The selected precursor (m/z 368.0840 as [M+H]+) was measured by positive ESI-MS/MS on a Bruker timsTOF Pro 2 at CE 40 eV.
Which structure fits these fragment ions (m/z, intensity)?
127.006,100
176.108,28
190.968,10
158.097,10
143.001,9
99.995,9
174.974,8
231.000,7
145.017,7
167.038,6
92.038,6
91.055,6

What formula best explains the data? C16H18ClN3O3S. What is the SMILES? CC1CN(S(=O)(=O)c2cc(Cl)cnc2N)C(c2ccccc2)CO1.
